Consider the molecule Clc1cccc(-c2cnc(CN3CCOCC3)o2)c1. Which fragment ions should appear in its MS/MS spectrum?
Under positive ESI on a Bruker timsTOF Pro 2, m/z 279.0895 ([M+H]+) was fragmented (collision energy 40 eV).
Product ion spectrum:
Abundant (30-100%): 100.0758 [C5H10NO+] / 137.0160. Less abundant (5-30%): 70.0652 [C4H8N+] / 102.0460 / 138.9939 / 192.0196 [C10H7ClNO+]. Low abundance (0-5%): 101.0393.
